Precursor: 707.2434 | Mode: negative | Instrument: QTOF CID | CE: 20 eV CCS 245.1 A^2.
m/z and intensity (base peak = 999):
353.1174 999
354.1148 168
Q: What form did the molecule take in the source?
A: [2M-H]-
Q: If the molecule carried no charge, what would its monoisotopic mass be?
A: 354.1249
Q: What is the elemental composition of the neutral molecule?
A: C16H22N2O5S
Q: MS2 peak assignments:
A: 353.1174 C16H21N2O5S-
